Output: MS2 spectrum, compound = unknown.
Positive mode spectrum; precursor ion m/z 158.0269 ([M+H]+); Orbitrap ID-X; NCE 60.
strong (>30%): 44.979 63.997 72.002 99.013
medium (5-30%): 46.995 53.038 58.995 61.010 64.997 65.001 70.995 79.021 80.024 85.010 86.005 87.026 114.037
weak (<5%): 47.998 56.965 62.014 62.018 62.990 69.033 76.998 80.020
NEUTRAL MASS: 157.0197
PRECURSOR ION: C6H8NO2S+
FRAGMENTS: 114.037 C5H8NS+; 99.013 C4H5NS+
NEUTRAL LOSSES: CO2 (carbon dioxide) to 114.037
FORMULA: C6H7NO2S
RDBE: 4
GROUPS: carboxylic acid, thiazole
SMILES: CCc1ncsc1C(=O)O
